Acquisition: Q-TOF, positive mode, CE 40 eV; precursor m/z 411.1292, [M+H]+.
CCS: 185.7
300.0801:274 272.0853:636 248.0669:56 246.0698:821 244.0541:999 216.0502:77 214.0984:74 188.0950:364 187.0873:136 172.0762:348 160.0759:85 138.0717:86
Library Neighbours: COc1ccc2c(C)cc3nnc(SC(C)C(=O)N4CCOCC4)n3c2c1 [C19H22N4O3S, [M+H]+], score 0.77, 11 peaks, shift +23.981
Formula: C21H19FN4O2S
Smiles: c1(OC)ccc2c(C)cc3nnc(SC(C)C(=O)Nc4ccccc4F)n3c2c1
